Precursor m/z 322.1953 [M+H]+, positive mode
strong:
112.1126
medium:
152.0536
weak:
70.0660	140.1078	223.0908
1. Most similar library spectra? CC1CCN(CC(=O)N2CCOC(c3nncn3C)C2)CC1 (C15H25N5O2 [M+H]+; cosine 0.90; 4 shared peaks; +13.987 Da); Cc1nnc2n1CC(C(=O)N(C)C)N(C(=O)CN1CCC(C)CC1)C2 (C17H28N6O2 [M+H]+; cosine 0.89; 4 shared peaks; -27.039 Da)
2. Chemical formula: C17H27N3OS
3. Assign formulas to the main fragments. 152.0536 C8H10NS+, 112.1126 C7H14N+
4. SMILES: CC1CCN(CC(=O)N(C)Cc2nc3c(s2)CCCC3)CC1
5. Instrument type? Bruker timsTOF Pro 2
6. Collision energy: 40 eV
7. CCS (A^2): 179.9
